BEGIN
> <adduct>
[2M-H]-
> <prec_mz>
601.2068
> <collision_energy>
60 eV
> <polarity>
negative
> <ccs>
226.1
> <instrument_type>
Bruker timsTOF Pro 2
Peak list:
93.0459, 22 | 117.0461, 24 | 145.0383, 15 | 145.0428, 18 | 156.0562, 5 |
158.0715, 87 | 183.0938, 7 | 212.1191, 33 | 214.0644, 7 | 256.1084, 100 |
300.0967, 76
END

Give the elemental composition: C15H15N3O4. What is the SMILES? O=C(O)C1CCCN(C(=O)c2cnc3ccccn3c2=O)C1.
